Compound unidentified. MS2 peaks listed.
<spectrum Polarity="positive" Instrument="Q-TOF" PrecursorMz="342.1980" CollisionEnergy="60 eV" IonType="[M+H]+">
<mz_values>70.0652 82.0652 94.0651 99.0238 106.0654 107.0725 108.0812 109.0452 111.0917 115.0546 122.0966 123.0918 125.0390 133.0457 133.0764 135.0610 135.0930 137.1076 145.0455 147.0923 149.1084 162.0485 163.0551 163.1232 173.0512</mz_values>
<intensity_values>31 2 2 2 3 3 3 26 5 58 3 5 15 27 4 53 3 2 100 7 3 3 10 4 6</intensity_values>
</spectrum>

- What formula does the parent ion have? C20H25FN3O+
- Determine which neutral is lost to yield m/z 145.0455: C10H19N3O
- So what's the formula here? C20H24FN3O
- Count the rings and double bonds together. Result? 10
- Groups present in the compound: amide, benzene ring, pyrrolidine, pyrazole, aryl fluoride
- 2D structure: Cc1nn(C)c(C)c1C1CCCN1C(=O)C1CC1c1cccc(F)c1
